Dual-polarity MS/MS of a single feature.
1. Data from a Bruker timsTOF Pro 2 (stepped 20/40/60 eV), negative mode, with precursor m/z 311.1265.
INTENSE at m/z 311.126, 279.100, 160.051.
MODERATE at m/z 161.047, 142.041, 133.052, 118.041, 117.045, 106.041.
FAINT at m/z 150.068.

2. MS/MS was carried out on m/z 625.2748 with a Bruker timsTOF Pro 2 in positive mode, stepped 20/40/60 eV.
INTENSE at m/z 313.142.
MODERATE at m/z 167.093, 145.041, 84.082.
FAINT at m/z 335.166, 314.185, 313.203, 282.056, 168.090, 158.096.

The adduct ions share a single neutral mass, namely 312.1338 from 311.1265 as [M-H]-; 312.1338 from 625.2748 as [2M+H]+.
{"formula": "C15H16N6O2", "fragments": "from the [M-H]- precursor, 279.100 C14H11N6O-, 160.051 C8H6N3O-, 142.041 C8H4N3-, 118.041 C6H4N3-, 117.045 C7H5N2-", "smiles": "COC1CC(c2ncn[nH]2)N(C(=O)c2cccc3[nH]ncc23)C1"}
